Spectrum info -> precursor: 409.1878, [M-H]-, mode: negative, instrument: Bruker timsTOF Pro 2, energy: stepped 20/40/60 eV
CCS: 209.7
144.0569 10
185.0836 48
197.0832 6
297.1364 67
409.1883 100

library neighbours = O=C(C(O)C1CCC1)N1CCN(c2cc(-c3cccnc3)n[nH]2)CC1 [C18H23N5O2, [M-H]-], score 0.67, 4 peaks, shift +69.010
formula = C22H26N4O4
fragments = 297.1364 C16H17N4O2-; 197.0832 C11H9N4-; 185.0836 C10H9N4-
groups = amide, benzene ring, pyrimidine
smiles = O=C(Nc1cc(NC(=O)C2CCCOC2)nc(-c2ccccc2)n1)C1CCCOC1
